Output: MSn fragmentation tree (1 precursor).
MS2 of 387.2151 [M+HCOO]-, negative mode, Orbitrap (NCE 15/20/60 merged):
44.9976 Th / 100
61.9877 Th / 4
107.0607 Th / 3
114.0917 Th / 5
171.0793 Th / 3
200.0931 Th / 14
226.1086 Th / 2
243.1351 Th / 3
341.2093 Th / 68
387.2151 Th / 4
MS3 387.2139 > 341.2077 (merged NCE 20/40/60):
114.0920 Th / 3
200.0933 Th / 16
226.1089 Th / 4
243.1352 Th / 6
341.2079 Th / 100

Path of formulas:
C19H27N6O3- -(CH2O2)-> C18H25N6O-
Formula: C18H26N6O
Structure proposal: CCC(CC)C(=O)NCCNc1ccc(Nc2cccc(C)n2)nn1
